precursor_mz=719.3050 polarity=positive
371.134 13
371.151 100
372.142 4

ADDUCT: [2M+Na]+
NEUTRAL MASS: 348.1586
FORMULA: C20H20N4O2
INSTRUMENT: Bruker timsTOF Pro 2
COLLISION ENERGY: 40 eV
